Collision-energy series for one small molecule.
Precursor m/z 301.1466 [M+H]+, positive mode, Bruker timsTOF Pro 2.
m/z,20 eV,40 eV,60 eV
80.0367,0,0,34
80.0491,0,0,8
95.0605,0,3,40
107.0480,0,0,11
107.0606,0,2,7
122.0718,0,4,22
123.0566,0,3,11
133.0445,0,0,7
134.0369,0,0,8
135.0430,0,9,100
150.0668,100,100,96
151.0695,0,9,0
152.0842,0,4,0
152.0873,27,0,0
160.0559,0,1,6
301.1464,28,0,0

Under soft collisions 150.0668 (C7H8N3O+) leads; under hard collisions 135.0430 (C6H5N3O+) leads.
{"formula": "C16H17FN4O", "smiles": "CCc1ncc(NC(=O)N2CCc3ccc(F)cc3C2)cn1"}
